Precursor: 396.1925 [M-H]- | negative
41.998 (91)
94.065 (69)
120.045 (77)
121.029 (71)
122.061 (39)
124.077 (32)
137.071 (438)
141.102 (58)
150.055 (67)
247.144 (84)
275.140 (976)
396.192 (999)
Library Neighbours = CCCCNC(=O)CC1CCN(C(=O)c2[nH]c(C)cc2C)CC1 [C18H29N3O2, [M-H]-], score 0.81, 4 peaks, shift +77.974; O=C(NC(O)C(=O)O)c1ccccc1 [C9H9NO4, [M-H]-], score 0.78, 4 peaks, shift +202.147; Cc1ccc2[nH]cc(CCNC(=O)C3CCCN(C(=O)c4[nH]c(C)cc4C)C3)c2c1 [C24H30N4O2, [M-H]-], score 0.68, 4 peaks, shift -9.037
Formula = C22H27N3O4
Fragments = 275.140 C15H19N2O3-, 247.144 C14H19N2O2-, 137.071 C7H9N2O-, 120.045 C7H6NO-, 41.998 CNO-
Diagnostic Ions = 41.998 = cyanate
Smiles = Cc1cc(C)c(C(=O)N2CCC(CC(=O)NCc3ccc4c(c3)OCO4)CC2)[nH]1
Name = N-[(2H-1,3-BENZODIOXOL-5-YL)METHYL]-2-[1-(3,5-DIMETHYL-1H-PYRROLE-2-CARBONYL)PIPERIDIN-4-YL]ACETAMIDE
Instrument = Orbitrap ID-X
Collision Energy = NCE 20/45/60 merged
